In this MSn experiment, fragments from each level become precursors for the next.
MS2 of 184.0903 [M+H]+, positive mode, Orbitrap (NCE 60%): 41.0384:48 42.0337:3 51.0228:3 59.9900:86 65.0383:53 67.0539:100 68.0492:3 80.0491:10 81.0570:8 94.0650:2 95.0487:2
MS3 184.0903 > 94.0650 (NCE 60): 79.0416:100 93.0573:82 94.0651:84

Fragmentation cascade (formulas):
C8H14N3S+ -(C2H6N2S)-> C6H8N+
Question: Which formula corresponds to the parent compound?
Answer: C8H13N3S
Question: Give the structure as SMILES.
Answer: C#CC(C)(C)N1CNC(=S)NC1
